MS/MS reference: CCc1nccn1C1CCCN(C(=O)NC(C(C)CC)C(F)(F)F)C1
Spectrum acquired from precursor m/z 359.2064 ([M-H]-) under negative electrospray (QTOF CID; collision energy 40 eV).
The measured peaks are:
95.0615,100; 112.0197,10; 160.0598,12; 188.0848,4
